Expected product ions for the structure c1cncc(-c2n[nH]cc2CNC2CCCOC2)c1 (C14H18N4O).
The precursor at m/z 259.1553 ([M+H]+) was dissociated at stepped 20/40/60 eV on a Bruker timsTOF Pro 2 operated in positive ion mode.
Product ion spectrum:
30-100%: m/z 158.073 [C9H8N3+]
5-30%: m/z 77.039	102.092 [C5H12NO+]	103.055	118.054 [C7H6N2+]	130.066	131.062 [C8H7N2+]	259.156 [C14H19N4O+]
